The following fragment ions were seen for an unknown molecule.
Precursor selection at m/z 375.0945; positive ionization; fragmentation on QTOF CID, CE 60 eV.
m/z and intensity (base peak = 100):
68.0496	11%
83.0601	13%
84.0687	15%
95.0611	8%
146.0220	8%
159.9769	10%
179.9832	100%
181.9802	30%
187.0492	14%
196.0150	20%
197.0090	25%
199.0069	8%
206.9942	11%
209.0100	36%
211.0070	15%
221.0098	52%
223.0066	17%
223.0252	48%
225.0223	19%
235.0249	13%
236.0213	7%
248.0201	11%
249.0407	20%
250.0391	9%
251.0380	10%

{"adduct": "[M+H]+", "formula": "C14H14ClF3N6O", "smiles": "O=C(Cn1ccnn1)N1CCN(c2ncc(C(F)(F)F)cc2Cl)CC1"}
